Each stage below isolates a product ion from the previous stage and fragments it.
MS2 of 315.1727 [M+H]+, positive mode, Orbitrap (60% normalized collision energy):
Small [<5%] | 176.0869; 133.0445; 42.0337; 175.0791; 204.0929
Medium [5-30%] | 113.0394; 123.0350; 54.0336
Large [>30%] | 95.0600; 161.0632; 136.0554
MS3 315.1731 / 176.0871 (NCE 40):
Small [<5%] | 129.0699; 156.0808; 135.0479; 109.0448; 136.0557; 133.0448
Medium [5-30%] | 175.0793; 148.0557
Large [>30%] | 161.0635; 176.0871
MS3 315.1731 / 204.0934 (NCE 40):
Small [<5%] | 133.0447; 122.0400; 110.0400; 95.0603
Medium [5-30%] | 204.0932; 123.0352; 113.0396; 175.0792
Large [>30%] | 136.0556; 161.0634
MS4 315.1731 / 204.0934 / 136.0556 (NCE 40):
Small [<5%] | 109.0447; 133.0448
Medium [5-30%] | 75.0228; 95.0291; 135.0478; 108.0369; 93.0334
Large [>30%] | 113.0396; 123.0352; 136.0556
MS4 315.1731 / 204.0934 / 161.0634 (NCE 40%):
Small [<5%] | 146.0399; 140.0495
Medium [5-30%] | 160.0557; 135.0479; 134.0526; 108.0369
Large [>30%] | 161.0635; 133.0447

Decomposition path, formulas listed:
C16H20FN6+, minus C5H9N3 gives C11H11FN3+, minus CH3N2 gives C10H8FN+
- Empirical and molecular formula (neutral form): C16H19FN6
- SMILES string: Cc1c(C(C)NCc2cnn(C)c2)nnn1-c1ccc(F)cc1
